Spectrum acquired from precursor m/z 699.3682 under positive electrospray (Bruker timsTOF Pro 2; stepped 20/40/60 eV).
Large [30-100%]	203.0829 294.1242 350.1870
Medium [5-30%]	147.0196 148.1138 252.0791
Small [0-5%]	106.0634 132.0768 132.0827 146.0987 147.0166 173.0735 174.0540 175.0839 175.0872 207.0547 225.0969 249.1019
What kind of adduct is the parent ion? [2M+H]+
Proposed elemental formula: C21H23N3O2
What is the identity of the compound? 3-tert-butyl-N-(2-methylcyclopropyl)-N-phenyl-[1,2]oxazolo[5,4-b]pyridine-5-carboxamide
Canonical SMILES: CC1CC1N(C(=O)c1cnc2onc(C(C)(C)C)c2c1)c1ccccc1
